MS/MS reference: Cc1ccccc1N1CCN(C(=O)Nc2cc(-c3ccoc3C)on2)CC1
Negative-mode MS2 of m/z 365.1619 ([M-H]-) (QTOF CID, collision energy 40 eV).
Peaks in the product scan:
- Dominant (above 30% of base peak): 162.0442,243.1255
- Intermediate (5-30%): 175.1242,148.0400,201.1026,297.1546
- Minor (below 5%): 121.0411
CCS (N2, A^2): 202.2
